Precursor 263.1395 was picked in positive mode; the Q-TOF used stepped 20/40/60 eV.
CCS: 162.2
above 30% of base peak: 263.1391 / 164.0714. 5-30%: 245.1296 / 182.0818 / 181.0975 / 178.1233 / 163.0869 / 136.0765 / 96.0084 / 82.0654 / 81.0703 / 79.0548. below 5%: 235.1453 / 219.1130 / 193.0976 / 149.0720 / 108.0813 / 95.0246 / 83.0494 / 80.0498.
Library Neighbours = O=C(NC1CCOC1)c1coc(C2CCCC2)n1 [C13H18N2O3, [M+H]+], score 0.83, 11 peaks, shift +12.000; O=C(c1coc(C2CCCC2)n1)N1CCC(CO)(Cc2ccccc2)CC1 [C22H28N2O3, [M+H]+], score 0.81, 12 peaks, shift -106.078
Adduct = [M+H]+
Formula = C14H18N2O3
Fragments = 164.0714 C9H10NO2+; 136.0765 C8H10NO+; 82.0654 C5H8N+
Groups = amide; morpholine
Smiles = O=C(c1coc(C2CCCC2)n1)N1C2COCC1C2
Name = 6-(2-cyclopentyl-1,3-oxazole-4-carbonyl)-3-oxa-6-azabicyclo[3.1.1]heptane
